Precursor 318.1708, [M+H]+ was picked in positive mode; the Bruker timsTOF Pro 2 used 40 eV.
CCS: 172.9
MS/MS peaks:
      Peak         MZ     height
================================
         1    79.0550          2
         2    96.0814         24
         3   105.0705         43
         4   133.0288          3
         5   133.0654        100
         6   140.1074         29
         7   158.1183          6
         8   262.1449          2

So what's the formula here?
C18H23NO4
Give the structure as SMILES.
O=C(O)CCC1CCCN(C(=O)C2CCOc3ccccc32)C1
